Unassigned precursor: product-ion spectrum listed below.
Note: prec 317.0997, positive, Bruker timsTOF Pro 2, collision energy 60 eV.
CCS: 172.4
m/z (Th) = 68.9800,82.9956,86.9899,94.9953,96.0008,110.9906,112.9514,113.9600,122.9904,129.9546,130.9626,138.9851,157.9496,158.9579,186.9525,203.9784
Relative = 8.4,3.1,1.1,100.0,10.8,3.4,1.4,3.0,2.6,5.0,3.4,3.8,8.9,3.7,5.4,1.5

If [M+H]+ is correct, the neutral compound is 317.0997 - 1.0073 = 316.0924 Da.
63 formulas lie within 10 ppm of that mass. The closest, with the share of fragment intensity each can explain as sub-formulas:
C13H18ClFN4S -0.2 ppm, 85%
C11H20ClF2N2O2P +1.7 ppm, 83%
C11H14F2N6OS +2.0 ppm, 81%
C13H20N2O3S2 +2.8 ppm, 93%
C18H17FO2S -2.9 ppm, 80%
Checked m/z 157.9496 again - fits C5H2O2S2+ under C13H20N2O3S2, nothing fits under C13H18ClFN4S.
The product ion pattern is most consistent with C13H20N2O3S2 (mass error +2.8 ppm, RDBE 5).
Fragment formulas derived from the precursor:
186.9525 C6H3O3S2+, loss of C7H18N2
158.9579 C5H3O2S2+, loss of C8H18N2O
157.9496 C5H2O2S2+, loss of C8H19N2O
129.9546 C4H2OS2+, loss of C9H19N2O2
94.9953 C5H3S+, loss of C8H18N2O3S
Substructure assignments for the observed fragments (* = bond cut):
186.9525 *C(=O)c1cc(S(*)(=O)=O)c(C)s1
158.9579 *c1cc(S(*)(=O)=O)c(C)s1
157.9496 *c1cc(S(*)(=O)=O)c(C)s1
94.9953 *c1cc(*)c(C)s1
Spectrum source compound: Cc1sc(C(=O)N(CC(C)C)C2CC2)cc1S(N)(=O)=O, C13H20N2O3S2.
